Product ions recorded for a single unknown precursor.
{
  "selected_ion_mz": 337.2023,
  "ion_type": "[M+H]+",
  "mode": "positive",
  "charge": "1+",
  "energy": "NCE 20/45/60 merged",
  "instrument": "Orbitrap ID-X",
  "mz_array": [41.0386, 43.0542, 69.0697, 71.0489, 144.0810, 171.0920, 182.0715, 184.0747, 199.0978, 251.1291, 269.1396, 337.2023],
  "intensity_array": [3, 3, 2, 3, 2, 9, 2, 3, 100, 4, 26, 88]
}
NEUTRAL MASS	336.1950
PRECURSOR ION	C20H25N4O+
FORMULA	C20H24N4O
SMILES	CCCc1nc(-c2cc3ccc(C)cc3nc2NC2CCCC2)no1
